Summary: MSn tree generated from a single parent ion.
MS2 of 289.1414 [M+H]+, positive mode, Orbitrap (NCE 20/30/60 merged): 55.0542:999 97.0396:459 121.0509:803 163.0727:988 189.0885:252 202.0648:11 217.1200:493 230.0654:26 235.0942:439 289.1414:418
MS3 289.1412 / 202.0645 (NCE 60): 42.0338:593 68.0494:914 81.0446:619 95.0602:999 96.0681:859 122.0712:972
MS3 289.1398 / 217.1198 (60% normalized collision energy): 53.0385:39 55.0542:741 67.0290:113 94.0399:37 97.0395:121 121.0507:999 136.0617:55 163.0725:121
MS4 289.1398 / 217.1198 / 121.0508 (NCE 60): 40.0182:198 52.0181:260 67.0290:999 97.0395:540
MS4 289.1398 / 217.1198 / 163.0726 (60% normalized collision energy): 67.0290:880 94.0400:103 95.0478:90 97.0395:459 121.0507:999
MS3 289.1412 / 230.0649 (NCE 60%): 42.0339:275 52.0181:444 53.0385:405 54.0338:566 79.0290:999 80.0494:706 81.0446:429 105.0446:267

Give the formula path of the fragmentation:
C13H17N6O2+, minus C3H4O2 gives C10H13N6+, minus C5H8N2 gives C5H5N4+
C13H17N6O2+, minus C3H4O2 gives C10H13N6+, minus C4H6 gives C6H7N6+
FORMULA	C13H16N6O2
SMILES	CC(OCC1CC1)C(=O)Nc1ncnn1-c1ncccn1
